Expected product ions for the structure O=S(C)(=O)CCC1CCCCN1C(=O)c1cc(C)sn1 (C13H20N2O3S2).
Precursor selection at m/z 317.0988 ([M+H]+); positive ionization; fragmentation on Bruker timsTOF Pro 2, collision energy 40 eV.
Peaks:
# big peaks, > 30 %
126.001 [C5H4NOS+]
# mid-size peaks, 5–30 %
95.086 [C7H11+] 98.007 [C4H4NS+] 155.028 [C6H7N2OS+] 209.075 [C10H13N2OS+]
# small peaks, ≤ 5 %
93.070 [C7H9+] 125.017 [C5H5N2S+] 143.028 [C5H7N2OS+]
CCS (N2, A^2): 167.4
